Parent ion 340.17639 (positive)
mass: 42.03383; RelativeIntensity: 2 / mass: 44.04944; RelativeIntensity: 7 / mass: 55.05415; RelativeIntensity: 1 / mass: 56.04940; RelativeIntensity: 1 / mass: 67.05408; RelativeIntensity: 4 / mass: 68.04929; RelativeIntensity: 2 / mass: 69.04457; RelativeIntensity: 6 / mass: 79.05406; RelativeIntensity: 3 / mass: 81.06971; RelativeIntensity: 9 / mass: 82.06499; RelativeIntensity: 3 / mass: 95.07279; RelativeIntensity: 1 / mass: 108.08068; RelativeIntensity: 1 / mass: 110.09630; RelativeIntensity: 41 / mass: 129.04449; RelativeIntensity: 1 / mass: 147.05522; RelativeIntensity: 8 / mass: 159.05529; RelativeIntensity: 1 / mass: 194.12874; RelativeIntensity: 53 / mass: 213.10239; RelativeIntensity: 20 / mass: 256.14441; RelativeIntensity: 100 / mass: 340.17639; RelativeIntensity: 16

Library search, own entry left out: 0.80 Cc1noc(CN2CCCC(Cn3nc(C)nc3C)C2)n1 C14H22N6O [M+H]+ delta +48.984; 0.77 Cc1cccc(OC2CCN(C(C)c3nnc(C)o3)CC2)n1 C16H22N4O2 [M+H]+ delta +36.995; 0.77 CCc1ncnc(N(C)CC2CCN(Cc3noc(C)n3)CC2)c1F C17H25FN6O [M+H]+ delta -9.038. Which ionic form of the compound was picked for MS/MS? [M+H]+. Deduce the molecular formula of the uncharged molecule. C18H21N5O2. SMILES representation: n1oc(CN2CCC(Cn3cnc4ccccc4c3=O)CC2)nc1C. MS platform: Orbitrap ID-X. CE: stepped or merged NCE 15/20/60.
